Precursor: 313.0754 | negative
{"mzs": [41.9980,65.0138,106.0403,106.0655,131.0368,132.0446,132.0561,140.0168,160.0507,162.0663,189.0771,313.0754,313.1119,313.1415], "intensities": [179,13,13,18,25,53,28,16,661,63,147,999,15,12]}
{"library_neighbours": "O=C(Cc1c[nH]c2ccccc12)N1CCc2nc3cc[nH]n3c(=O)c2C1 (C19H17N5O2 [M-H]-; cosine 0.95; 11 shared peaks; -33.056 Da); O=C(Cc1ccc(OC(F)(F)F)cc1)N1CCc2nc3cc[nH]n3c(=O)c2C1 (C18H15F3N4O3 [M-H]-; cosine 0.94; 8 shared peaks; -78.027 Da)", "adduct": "[M-H]-", "neutral_mass": "314.0837", "formula": "C15H14N4O2S", "fragments": "189.0771 C9H9N4O-; 162.0663 C8H8N3O-; 160.0507 C8H6N3O-; 41.9980 CNO-", "smiles": "c12cc[nH]n1c(=O)c1c(n2)CCN(C(=O)Cc2cccs2)C1", "name": "7-[2-(2-thienyl)acetyl]-5,6,7,8-tetrahydropyrazolo[1,5-a]pyrido[4,3-d]pyrimidin-9(1H)-one", "instrument": "Orbitrap ID-X", "collision_energy": "merged NCE 20/45/60"}
